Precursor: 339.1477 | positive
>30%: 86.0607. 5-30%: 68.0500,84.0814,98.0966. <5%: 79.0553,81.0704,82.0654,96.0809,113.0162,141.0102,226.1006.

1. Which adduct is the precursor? [M+H]+
2. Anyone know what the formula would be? C17H23ClN2O3
3. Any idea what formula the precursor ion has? C17H24ClN2O3+
4. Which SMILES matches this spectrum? O=C(C1CC(O)CN1)N1CCCC(COc2ccccc2Cl)C1
5. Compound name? (3R,5S)-5-{3-[(2-chlorophenoxy)methyl]piperidine-1-carbonyl}pyrrolidin-3-ol
6. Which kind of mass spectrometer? Bruker timsTOF Pro 2
7. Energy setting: 60 eV
8. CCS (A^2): 173.7
